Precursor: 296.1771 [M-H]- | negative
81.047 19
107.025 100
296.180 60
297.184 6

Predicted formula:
C18H23N3O
Report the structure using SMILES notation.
CN(C(=O)Cc1ccn[nH]1)C1CCCC1Cc1ccccc1
Which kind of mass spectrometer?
Bruker timsTOF Pro 2
Energy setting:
stepped 20/40 eV
CCS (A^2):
173.8
